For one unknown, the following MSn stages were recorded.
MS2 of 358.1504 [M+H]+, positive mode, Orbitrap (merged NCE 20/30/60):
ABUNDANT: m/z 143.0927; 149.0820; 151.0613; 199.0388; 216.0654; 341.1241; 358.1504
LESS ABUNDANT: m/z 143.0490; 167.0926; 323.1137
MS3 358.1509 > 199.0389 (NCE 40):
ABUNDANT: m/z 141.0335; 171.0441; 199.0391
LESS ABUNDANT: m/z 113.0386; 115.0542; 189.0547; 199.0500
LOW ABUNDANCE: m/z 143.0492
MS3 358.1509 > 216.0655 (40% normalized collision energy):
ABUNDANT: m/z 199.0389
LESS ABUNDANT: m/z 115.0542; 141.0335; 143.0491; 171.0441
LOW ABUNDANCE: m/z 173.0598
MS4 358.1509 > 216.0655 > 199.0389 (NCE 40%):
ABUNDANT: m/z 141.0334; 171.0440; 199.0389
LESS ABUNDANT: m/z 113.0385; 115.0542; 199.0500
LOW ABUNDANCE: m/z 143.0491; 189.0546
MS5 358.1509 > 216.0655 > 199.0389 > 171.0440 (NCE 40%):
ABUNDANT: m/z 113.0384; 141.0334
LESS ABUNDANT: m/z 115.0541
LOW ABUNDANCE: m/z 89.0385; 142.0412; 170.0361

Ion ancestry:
C17H20N5O4+ -(C5H13N5O)-> C12H7O3+
C17H20N5O4+ -(C5H10N4O)-> C12H10NO3+ -(H3N)-> C12H7O3+ -(CO)-> C11H7O2+
Formula: C17H19N5O4
Smiles: CC1=C(C(N)=O)C(c2ccc3c(c2)OCO3)n2nc(CCCO)nc2N1
